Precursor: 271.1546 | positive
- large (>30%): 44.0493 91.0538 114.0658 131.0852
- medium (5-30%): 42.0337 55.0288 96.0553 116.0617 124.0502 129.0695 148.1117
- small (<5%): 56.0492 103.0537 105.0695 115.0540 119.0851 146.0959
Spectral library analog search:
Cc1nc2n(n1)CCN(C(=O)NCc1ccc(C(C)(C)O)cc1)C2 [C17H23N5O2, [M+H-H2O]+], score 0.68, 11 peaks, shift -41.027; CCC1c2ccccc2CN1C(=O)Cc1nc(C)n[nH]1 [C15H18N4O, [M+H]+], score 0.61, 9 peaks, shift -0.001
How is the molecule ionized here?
[M+H]+
What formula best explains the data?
C15H18N4O
Label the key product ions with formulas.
148.1117 C10H14N+, 131.0852 C10H11+, 129.0695 C10H9+, 124.0502 C5H6N3O+, 96.0553 C4H6N3+, 91.0538 C7H7+, 44.0493 C2H6N+, 42.0337 C2H4N+
Detected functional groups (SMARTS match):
amide, benzene ring
Compound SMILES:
Cc1nc(CC(=O)N2Cc3ccccc3CC2C)n[nH]1
Instrument:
Orbitrap ID-X
CE:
NCE 60%
